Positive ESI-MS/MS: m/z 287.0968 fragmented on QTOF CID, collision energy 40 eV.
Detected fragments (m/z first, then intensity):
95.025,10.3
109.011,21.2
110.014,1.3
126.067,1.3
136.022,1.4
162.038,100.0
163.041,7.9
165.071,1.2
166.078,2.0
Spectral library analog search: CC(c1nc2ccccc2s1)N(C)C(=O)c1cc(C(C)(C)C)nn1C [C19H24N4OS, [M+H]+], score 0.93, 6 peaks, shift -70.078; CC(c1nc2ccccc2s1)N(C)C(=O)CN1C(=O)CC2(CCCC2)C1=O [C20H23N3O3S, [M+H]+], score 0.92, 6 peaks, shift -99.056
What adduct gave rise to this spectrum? [M+H]+
Formulas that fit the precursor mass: C14H14N4OS (+2.4 ppm), C9H9F3N8 (-2.5 ppm), C13H19ClN2OS (-4.0 ppm), C10H22O5S2 (-4.7 ppm), C15H15N2O2P (+8.4 ppm); 37 CHNOPSFCl formulas within 10 ppm
Which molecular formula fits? C14H14N4OS
Compound: N-[1-(1,3-benzothiazol-2-yl)ethyl]-N-methyl-1H-pyrazole-3-carboxamide
Annotation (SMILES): CC(c1nc2ccccc2s1)N(C)C(=O)c1cc[nH]n1
